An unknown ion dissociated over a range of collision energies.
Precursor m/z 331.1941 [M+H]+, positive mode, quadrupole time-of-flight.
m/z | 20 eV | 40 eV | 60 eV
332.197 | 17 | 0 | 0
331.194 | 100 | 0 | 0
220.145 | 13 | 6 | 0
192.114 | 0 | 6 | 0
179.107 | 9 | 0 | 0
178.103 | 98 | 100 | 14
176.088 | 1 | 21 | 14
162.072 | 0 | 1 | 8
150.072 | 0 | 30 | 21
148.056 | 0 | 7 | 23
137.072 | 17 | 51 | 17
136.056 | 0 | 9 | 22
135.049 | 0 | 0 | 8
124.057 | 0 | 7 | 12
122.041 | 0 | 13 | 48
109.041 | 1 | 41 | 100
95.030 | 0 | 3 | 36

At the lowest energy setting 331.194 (C18H24FN4O+) is the base peak; at the highest, 109.041 (C5H5N2O+) is.
{"fragments": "220.145 C12H18N3O+; 178.103 C11H13FN+; 176.088 C11H11FN+; 150.072 C9H9FN+; 148.056 C9H7FN+; 137.072 C7H9N2O+; 136.056 C8H7FN+; 124.057 C7H7FN+", "formula": "C18H23FN4O", "smiles": "C1CCC(NC(=O)c2cc(C)nn2CC)CN1c1cccc(F)c1"}
